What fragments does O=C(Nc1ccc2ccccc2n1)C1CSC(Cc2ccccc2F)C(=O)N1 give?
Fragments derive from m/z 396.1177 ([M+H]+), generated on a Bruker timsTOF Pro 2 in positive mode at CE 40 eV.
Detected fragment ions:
ms2 <- data.frame(mz = c(145.077, 196.060, 169.077, 171.056, 179.033, 197.069, 325.082, 162.072),
  intensity = c(1000, 180, 148, 112, 79, 77, 75, 70))
